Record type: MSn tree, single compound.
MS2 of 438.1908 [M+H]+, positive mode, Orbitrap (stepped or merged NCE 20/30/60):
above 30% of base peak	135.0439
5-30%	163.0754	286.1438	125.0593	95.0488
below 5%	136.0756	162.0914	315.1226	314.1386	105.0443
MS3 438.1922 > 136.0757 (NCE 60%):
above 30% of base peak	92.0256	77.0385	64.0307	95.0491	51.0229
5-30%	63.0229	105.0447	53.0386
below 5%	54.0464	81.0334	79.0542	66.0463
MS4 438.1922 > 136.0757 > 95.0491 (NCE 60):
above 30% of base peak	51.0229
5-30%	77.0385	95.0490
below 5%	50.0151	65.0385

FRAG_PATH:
C25H28NO6+ -(C17H18O5)-> C8H10NO+ -(C2H3N)-> C6H7O+
FORMULA	C25H27NO6
SMILES	COc1ccc(OCC(O)CN(C(=O)c2ccc(OC)cc2)c2ccc(OC)cc2)cc1
